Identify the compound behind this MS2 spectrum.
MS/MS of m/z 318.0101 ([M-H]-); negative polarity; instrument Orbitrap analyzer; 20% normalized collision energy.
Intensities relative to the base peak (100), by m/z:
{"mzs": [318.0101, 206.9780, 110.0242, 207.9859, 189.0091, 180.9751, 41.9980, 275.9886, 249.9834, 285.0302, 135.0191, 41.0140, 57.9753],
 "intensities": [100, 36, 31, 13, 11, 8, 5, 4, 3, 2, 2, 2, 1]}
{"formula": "C14H10ClN3O2S", "smiles": "O=C(NNc1nc(-c2ccc(Cl)cc2)cs1)c1ccco1"}
